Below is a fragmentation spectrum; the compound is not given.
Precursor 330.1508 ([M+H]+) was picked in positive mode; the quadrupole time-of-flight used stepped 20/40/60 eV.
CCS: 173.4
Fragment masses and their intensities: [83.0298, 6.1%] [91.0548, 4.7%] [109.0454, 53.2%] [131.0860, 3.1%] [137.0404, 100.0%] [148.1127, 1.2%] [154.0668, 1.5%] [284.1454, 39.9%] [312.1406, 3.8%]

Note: [M+H]+ assumed; M = 330.1508 - 1.0073 = 329.1435 Da.
Within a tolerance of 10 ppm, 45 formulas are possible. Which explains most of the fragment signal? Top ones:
C16H21F2NO4 -1.0 ppm, 100%
C19H20FNO3 +2.4 ppm, 100%
C12H17F2N7O2 +7.1 ppm, 100%
C14H18F3N5O -8.6 ppm, 100%
Fragments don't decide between C19H20FNO3 and C16H21F2NO4 here. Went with C19H20FNO3 (+2.4 ppm, RDBE 10).
So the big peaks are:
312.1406 C19H19FNO2+, loss of water (H2O)
284.1454 C18H19FNO+, loss of formic acid (or H2O + CO) (CH2O2)
137.0404 C8H6FO+, loss of C11H15NO2
131.0860 C10H11+, loss of C9H10FNO3
109.0454 C7H6F+, loss of C12H15NO3; fluorobenzyl
Likely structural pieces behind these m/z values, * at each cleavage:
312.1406 *C(=O)C(CC)(CNC(=O)c1cccc(F)c1C)c1ccccc1
284.1454 *C(CC)(CNC(=O)c1cccc(F)c1C)c1ccccc1
137.0404 *C(=O)c1cccc(F)c1C
131.0860 *CC(*)(CC)c1ccccc1
Our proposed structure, CCC(CNC(=O)c1cccc(F)c1C)(C(=O)O)c1ccccc1, matches the formula C19H20FNO3.
